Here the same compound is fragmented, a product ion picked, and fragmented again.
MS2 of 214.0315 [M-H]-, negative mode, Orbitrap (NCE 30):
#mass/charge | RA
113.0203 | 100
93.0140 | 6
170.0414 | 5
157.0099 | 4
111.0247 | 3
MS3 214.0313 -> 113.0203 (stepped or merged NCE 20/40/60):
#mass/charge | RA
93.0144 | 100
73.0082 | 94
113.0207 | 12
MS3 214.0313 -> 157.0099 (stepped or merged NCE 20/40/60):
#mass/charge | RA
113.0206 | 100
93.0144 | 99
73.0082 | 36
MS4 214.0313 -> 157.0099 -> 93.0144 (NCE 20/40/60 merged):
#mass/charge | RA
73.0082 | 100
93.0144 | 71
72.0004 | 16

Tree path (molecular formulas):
C9H6F2NO3- -(C3H3NO3)-> C6H3F2-
C9H6F2NO3- -(C2H3NO)-> C7H3F2O2- -(CHFO2)-> C6H2F-
Candidate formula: C9H7F2NO3. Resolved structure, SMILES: c1c(F)cc(C(=O)NCC(=O)O)cc1F.
